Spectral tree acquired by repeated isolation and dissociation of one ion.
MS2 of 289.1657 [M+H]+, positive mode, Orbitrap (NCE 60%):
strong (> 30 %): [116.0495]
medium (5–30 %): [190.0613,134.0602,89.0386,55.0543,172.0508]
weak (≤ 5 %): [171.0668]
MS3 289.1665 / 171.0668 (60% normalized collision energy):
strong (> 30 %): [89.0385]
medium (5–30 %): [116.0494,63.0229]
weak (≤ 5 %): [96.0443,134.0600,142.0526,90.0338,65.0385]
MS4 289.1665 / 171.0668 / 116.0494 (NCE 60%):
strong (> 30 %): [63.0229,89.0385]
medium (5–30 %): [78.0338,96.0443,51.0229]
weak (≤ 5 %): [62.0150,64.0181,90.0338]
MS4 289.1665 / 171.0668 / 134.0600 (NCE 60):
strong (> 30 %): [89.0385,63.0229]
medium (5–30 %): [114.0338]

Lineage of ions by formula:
C15H21N4O2+, minus C6H14O2 gives C9H7N4+, minus CHN3 gives C8H6N+
Q: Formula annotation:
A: C15H20N4O2
Q: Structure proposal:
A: CCC(C)C(CO)NC(=O)c1cc(-c2ccccn2)n[nH]1
